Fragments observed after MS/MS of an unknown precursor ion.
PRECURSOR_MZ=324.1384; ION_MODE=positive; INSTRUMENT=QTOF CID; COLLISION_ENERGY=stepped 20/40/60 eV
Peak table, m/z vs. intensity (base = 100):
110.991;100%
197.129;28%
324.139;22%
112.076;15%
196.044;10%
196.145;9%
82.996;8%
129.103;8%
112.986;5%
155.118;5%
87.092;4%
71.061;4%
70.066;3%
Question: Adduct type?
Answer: [M+H]+
Question: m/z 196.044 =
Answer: C9H10NO2S+
Question: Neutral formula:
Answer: C15H21N3O3S
Question: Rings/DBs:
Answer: 7
Question: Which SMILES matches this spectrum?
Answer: CC(=O)N1CCN(C(=O)CCCNC(=O)c2ccsc2)CC1
Question: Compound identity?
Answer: N-[4-(4-acetylpiperazin-1-yl)-4-oxobutyl]thiophene-3-carboxamide
